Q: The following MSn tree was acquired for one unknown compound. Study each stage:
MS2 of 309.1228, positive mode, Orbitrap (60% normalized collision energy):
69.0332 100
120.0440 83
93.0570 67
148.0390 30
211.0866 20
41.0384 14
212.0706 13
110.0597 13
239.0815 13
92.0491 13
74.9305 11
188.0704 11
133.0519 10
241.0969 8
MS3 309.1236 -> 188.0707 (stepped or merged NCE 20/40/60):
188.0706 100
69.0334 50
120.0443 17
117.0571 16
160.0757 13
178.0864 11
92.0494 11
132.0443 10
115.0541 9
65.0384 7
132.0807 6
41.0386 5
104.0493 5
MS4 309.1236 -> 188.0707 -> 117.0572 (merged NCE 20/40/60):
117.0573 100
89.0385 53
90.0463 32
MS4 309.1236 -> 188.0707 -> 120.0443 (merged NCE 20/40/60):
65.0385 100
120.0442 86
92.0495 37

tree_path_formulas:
C18H17N2O3+ -(C7H7NO)-> C11H10NO2+ -(C3H3O2)-> C8H7N+
C18H17N2O3+ -(C7H7NO)-> C11H10NO2+ -(C4H4O)-> C7H6NO+
Question: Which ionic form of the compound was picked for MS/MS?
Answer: [M+H]+
Question: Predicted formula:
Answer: C18H16N2O3
Question: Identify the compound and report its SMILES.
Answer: Cc1ccc2c(c1)NC(=O)c1cc(NC(=O)C3CC3)ccc1O2
